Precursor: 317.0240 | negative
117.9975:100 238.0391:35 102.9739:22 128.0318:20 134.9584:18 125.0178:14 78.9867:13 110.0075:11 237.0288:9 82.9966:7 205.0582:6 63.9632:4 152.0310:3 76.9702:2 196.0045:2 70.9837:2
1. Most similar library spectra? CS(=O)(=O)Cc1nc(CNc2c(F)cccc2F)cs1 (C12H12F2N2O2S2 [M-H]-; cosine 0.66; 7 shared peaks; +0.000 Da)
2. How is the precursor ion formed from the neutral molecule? [M-H]-
3. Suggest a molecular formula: C12H12F2N2O2S2
4. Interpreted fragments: 238.0391 C11H8F2N2S-; 237.0288 C11H7F2N2S-; 128.0318 C6H4F2N-; 125.0178 C5H5N2S-; 110.0075 C5H4NS-; 82.9966 C4H3S-; 78.9867 CH3O2S-; 63.9632 O2S-
5. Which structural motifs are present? sulfone, aniline nitrogen, benzene ring, thiazole, aryl fluoride
6. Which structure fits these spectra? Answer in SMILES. c1cc(F)c(F)cc1NCc1csc(CS(C)(=O)=O)n1
7. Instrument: Bruker timsTOF Pro 2
8. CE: 40 eV
9. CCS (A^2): 171.4
